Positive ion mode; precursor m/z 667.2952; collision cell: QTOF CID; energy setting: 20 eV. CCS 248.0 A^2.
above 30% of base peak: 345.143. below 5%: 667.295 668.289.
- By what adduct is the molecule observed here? [2M+Na]+
- Write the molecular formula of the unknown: C16H22N2O5
- Label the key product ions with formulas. 345.143 C16H22N2NaO5+
